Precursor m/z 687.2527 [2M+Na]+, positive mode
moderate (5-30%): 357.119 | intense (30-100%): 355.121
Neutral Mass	332.1307
Formula	C16H20N4O2S
Instrument	Bruker timsTOF Pro 2
Collision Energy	40 eV
Ccs	243.9
